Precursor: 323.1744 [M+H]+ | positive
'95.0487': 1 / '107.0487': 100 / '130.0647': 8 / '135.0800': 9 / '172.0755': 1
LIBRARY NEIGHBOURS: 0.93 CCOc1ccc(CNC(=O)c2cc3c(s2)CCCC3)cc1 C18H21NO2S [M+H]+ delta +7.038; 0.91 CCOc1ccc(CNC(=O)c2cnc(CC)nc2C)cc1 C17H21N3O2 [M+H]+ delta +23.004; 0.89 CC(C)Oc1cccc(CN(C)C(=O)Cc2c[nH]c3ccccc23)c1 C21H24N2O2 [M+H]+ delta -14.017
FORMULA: C20H22N2O2
FRAGMENTS: 135.0800 C9H11O+; 130.0647 C9H8N+; 107.0487 C7H7O+
DIAGNOSTIC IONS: 107.0487 = hydroxybenzyl
SMILES: CCOc1ccc(CNC(=O)CCc2cccc3[nH]ccc23)cc1
NAME: N-[(4-ETHOXYPHENYL)METHYL]-3-(1H-INDOL-4-YL)PROPANAMIDE
INSTRUMENT: Orbitrap ID-X
COLLISION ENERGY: NCE 60%
